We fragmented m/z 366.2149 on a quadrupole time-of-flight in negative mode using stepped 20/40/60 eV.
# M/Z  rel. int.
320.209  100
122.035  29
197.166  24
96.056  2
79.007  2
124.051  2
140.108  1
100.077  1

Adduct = [M+HCOO]-
Candidate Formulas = C16H27N5O2 (+0.7 ppm), C16H35NOS2 (+2.1 ppm), C14H32N3O3P (-4.5 ppm), C16H32FNO2S (+9.1 ppm), C13H31N5O2S (-9.8 ppm); 10 CHNOPSFCl formulas within 10 ppm
Formula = C16H27N5O2
Name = 1-{3,5-dimethyl-4-[2-(1-methyl-1H-1,2,3-triazol-5-yl)acetyl]piperazin-1-yl}-2,2-dimethylpropan-1-one
Smiles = CC1CN(C(=O)C(C)(C)C)CC(C)N1C(=O)Cc1cnnn1C
